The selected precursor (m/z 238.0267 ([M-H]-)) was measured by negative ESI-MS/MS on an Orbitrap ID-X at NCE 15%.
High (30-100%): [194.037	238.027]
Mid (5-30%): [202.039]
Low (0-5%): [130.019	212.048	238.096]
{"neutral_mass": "239.0349", "formula": "C11H10ClNO3", "fragments": "194.037 C10H9ClNO-", "neutral_losses": "CO2 (carbon dioxide) to 194.037", "rdbe": "7", "name": "2-CHLORO-5-(2-OXOPYRROLIDIN-1-YL)BENZOIC ACID", "smiles": "O=C(O)c1cc(N2CCCC2=O)ccc1Cl"}
